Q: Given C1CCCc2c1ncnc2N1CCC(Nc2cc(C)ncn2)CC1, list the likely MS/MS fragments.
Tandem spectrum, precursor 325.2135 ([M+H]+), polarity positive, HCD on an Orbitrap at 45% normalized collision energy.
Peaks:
[Ion at 110.071, int. 51; Ion at 162.102, int. 999; Ion at 176.118, int. 33; Ion at 188.118, int. 32; Ion at 216.149, int. 406; Ion at 325.213, int. 116]
